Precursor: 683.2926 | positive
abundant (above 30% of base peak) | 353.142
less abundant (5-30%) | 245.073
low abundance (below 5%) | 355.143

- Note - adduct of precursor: [2M+Na]+
- What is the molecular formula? C17H22N4OS
- What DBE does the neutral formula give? 9
- Structure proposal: Cc1cccnc1NC(=O)C1CCCN(c2nc(C)c(C)s2)C1
- Instrument: Bruker timsTOF Pro 2
- Collision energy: 20/40/60 eV combined
- Collision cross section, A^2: 263.8
